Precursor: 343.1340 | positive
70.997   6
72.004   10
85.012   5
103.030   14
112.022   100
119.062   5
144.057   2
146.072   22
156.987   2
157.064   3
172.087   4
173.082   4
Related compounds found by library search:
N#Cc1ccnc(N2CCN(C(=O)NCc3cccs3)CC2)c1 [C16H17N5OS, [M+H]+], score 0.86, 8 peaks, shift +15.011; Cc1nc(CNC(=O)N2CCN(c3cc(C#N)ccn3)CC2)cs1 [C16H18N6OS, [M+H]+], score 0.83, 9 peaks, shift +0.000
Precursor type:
[M+H]+
Monoisotopic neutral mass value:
342.1263
Formulas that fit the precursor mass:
C16H18N6OS (+1.3 ppm), C13H24F2N2O2S2 (+5.8 ppm), C8H14F4N10O (-6.1 ppm), C10H23ClN6O3S (+7.7 ppm), C20H20ClFN2 (-9.3 ppm); 73 CHNOPSFCl formulas within 10 ppm
Based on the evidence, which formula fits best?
C16H18N6OS
Precursor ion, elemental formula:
C16H19N6OS+
Major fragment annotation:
146.072 C8H8N3+, 112.022 C5H6NS+, 103.030 C6H3N2+
What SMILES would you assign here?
Cc1csc(CNC(=O)N2CCN(c3cc(C#N)ccn3)CC2)n1
Instrument:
Bruker timsTOF Pro 2
Collision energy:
60 eV
CCS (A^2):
184.1
